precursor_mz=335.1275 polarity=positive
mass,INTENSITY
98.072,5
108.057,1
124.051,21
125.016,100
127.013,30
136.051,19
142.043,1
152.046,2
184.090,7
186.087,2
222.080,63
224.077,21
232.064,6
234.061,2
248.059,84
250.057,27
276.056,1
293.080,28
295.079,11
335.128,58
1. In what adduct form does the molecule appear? [M+H]+
2. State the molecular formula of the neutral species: C16H19ClN4O2
3. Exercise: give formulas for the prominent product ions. 293.080 C13H14ClN4O2+, 125.016 C7H6Cl+, 124.051 C5H6N3O+
4. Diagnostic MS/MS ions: 125.016 = chlorobenzyl
5. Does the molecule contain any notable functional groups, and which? amide, benzene ring, pyrazole, aryl chloride
6. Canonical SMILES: CC(C)N(Cc1cccc(Cl)c1)C(=O)C(=O)Nc1ccn(C)n1
7. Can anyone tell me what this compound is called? N'-[(3-chlorophenyl)methyl]-N-(1-methyl-1H-pyrazol-3-yl)-N'-(propan-2-yl)ethanediamide
8. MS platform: Bruker timsTOF Pro 2
9. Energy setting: 20 eV
10. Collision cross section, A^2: 179.6
